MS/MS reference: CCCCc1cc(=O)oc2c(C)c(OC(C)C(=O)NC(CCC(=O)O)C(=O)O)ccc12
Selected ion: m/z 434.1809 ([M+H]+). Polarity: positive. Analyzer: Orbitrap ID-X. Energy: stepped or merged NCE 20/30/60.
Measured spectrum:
(81.070 5%), (82.065 4%), (84.044 21%) = C4H6NO+, (102.055 5%) = C4H8NO2+, (130.050 7%) = C5H8NO3+, (145.065 17%) = C10H9O+, (156.065 5%) = C7H10NO3+, (175.076 7%) = C11H11O2+, (177.055 5%) = C10H9O3+, (184.060 24%) = C8H10NO4+, (187.112 11%) = C13H15O+, (203.071 9%) = C12H11O3+, (203.107 4%) = C13H15O2+, (231.138 4%) = C15H19O2+, (233.117 27%) = C14H17O3+, (259.133 100%) = C16H19O3+, (287.128 8%) = C17H19O4+, (388.175 8%) = C21H26NO6+, (416.170 5%) = C22H26NO7+, (434.180 12%) = C22H28NO8+
